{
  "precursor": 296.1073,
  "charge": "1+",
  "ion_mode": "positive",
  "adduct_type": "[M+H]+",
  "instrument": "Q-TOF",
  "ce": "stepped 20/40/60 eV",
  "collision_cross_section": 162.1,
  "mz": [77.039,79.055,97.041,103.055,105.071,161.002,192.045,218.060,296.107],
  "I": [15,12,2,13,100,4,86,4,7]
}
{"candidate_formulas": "C21H13NO (+1.0 ppm), C8H12F3N7O2 (-1.5 ppm), C13H17N3O3S (+3.3 ppm), C13H17F4NS (-6.0 ppm); 36 CHNOPSFCl formulas within 10 ppm", "formula": "C13H17N3O3S", "diagnostic_ions": "77.039 = phenyl", "groups": "sulfonamide, benzene ring", "smiles": "Cc1onc(N)c1S(=O)(=O)N(C)C(C)c1ccccc1"}
